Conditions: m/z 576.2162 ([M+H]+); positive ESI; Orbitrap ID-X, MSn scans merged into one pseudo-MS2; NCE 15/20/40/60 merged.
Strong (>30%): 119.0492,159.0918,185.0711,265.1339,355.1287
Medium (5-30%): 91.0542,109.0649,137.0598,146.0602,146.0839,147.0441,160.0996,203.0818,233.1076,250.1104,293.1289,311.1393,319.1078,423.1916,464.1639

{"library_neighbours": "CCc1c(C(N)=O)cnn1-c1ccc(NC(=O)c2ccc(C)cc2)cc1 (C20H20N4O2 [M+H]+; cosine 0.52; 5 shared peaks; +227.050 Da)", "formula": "C31H33N3O6S", "fragments": "265.1339 C17H17N2O+; 185.0711 C11H9N2O+; 119.0492 C8H7O+", "diagnostic_ions": "91.0542 = benzyl/tropylium", "smiles": "COc1cc(C(=O)NS(=O)(=O)c2ccccc2C)ccc1Cc1cn(C)c2ccc(NC(=O)OC3CCCC3)cc12", "name": "zafirlukast"}
